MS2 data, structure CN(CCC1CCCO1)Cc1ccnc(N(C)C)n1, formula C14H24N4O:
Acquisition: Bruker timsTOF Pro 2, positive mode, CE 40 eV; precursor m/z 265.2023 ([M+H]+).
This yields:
(136.0876, 100) [C7H10N3+]
(179.1297, 91) [C9H15N4+]
(124.0877, 42) [C6H10N3+]
(151.1080, 39)
(138.1034, 33) [C7H12N3+]
(150.1036, 21) [C8H12N3+]
(97.0768, 9)
(81.0709, 8) [C6H9+]
